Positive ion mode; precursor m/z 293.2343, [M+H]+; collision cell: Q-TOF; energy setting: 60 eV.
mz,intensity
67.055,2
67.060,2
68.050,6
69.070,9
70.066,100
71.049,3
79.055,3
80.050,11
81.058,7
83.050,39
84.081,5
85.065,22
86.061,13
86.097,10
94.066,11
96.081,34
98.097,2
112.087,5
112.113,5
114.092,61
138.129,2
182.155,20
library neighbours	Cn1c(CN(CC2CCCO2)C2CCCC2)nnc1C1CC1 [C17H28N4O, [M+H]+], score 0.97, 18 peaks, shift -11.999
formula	C16H28N4O
fragments	114.092 C6H12NO+, 96.081 C6H10N+, 85.065 C5H9O+, 83.050 C5H7O+, 70.066 C4H8N+
smiles	CCc1nnc(CN(CC2CCCO2)C2CCCC2)n1C
